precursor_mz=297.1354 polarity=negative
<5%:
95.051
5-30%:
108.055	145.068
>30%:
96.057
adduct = [M-H]-
candidate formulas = C16H18N4O2 (-1.0 ppm), C13H22ClF3N2 (+1.1 ppm), C8H20ClFN8O (-2.0 ppm), C9H15FN10O (+4.2 ppm); 28 CHNOPSFCl formulas within 10 ppm
formula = C16H18N4O2
precursor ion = C16H17N4O2-
fragments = 145.068 C10H9O-, 108.055 C5H6N3-, 96.057 C4H6N3-
smiles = Cc1nc(CCNC(=O)c2oc3c(C)cccc3c2C)n[nH]1
instrument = Bruker timsTOF Pro 2
collision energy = 60 eV
ccs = 176.4
